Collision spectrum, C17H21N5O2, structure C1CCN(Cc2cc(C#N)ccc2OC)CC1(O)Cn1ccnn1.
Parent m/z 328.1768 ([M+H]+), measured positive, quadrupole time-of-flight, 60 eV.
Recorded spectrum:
strong (>30%): 89.0393 116.0501
medium (5-30%): 146.0602
weak (<5%): 90.0345 91.0549 96.0814 118.0658
